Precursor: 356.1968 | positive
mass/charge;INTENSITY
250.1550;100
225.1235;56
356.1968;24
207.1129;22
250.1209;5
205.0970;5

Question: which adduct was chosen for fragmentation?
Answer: [M+H]+
Question: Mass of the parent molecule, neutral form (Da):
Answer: 355.1896
Question: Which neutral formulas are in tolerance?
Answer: C20H25N3O3 (-0.2 ppm), C15H25F4N3O2 (+3.5 ppm), C18H30NO4P (-4.8 ppm); 21 CHNOPSFCl formulas within 5 ppm
Question: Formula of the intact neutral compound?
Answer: C20H25N3O3
Question: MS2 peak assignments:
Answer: 250.1550 C13H20N3O2+; 207.1129 C11H15N2O2+; 205.0970 C11H13N2O2+
Question: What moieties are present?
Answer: amide, benzene ring, pyrazole
Question: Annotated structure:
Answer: CCn1nc(C(=O)N2CCOc3ccccc3C2)c2c1C(C)OC(C)C2
Question: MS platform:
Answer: Orbitrap ID-X
Question: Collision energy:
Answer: 20% (normalized)
